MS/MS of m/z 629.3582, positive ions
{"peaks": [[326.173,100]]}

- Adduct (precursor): [2M+Na]+
- What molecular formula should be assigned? C18H25NO3
- Double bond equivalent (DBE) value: 7
- Instrument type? Bruker timsTOF Pro 2
- Energy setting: 40 eV
- CCS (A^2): 246.9
